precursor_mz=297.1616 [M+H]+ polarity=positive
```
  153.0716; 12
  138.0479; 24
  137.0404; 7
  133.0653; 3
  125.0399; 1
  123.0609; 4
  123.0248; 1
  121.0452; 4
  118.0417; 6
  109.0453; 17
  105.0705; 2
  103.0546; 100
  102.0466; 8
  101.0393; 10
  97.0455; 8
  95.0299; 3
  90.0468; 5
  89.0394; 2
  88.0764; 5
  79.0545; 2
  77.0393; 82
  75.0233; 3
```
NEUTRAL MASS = 296.1536
CANDIDATE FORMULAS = C12H22F2N2O4 (-1.5 ppm), C15H21FN2O3 (+2.4 ppm), C8H24N8S2 (-7.5 ppm), C15H24ClF3 (+8.3 ppm), C13H21ClN6 (+9.1 ppm); 25 CHNOPSFCl formulas within 10 ppm
FORMULA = C15H21FN2O3
FRAGMENTS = 153.0716 C9H10FO+; 138.0479 C8H7FO+; 137.0404 C8H6FO+; 118.0417 C8H6O+; 109.0453 C7H6F+; 103.0546 C8H7+; 102.0466 C8H6+; 97.0455 C6H6F+
DIAGNOSTIC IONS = 109.0453 = fluorobenzyl
SMILES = COc1cccc(F)c1C(C)NCC(=O)N1CCOCC1
INSTRUMENT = Bruker timsTOF Pro 2
COLLISION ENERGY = 60 eV
CCS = 170.2
